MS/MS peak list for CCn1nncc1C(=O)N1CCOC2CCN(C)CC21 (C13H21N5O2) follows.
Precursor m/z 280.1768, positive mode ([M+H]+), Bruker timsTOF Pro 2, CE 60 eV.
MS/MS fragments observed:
strong (>30%): 68.0135 [C3H2NO+] 70.0660 [C4H8N+] 80.0498 [C5H6N+] 84.0817 [C5H10N+] 94.0651 [C6H8N+] 108.0811 [C7H10N+]
medium (5-30%): 82.0663 [C5H8N+] 112.0760 [C6H10NO+]
